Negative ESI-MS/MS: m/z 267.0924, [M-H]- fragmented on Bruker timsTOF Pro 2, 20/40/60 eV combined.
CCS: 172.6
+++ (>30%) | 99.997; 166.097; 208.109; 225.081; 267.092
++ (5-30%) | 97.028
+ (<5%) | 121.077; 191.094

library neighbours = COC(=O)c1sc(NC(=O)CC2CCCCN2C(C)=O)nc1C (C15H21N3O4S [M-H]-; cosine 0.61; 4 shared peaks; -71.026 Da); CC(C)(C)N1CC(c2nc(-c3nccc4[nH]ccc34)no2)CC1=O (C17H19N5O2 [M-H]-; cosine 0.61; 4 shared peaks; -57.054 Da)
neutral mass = 268.0994
candidate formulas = C11H16N4O2S (+1.0 ppm), C9H18FN2O4P (+3.2 ppm), C6H11F3N8O (-4.2 ppm), C8H15ClF2N6 (-6.7 ppm); 23 CHNOPSFCl formulas within 10 ppm
formula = C11H16N4O2S
fragments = 225.081 C9H13N4OS-; 121.077 C7H9N2-; 99.997 C2H2N3S-; 97.028 C5H5O2-
groups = amide
smiles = O=C(Nc1nncs1)C(NC(C)=O)C1CCCC1
